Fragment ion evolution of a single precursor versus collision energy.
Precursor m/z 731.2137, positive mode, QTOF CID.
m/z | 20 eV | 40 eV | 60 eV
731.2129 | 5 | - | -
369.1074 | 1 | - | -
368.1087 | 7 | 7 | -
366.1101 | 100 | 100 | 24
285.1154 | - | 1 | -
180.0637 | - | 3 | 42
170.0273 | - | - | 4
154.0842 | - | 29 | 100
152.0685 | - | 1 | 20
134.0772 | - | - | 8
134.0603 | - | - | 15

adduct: [2M+H]+
fragments: 180.0637 C7H9F3NO+, 154.0842 C6H11F3N+, 152.0685 C6H9F3N+, 134.0603 C8H8NO+
formula: C14H18F3N3O3S
smiles: NS(=O)(=O)c1cccc(CNC(=O)N2CCC(C(F)(F)F)CC2)c1
